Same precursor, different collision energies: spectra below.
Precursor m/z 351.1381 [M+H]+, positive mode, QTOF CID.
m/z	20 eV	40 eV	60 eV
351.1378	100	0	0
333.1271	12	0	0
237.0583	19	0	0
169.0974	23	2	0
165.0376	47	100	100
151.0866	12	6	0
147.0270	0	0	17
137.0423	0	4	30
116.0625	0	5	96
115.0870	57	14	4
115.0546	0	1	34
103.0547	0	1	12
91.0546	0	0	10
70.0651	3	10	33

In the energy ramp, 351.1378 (C17H23N2O4S+) starts as the base peak and 165.0376 (C9H9OS+) ends as it.
FRAGMENTS: 333.1271 C17H21N2O3S+, 237.0583 C12H13O3S+, 169.0974 C8H13N2O2+, 165.0376 C9H9OS+, 151.0866 C8H11N2O+, 147.0270 C9H7S+, 137.0423 C8H9S+, 116.0625 C9H8+
FORMULA: C17H22N2O4S
SMILES: O=C(CCS(=O)(=O)c1ccc2c(c1)CCC2)NC1CCCNC1=O
